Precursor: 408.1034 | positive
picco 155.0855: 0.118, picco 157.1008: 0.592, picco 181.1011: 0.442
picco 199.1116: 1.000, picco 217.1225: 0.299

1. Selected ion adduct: [M+H]+
2. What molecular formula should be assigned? C20H22ClNO4S
3. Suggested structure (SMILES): c1cc(C)c(CCC(=O)O)c2c1CC(NS(=O)(=O)c1ccc(Cl)cc1)CC2
4. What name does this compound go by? terutroban
5. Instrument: Orbitrap ID-X
6. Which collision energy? NCE 20/30/60 merged
